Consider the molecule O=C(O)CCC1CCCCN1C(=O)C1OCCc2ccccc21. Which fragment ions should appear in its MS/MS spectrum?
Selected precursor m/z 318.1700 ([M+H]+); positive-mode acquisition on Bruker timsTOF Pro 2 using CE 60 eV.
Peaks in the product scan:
77.0388   39
79.0544   40
91.0548   25
103.0548   37
105.0706   100
115.0549   33
117.0706   6
133.0658   79
138.0919   2
Collision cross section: 169.9
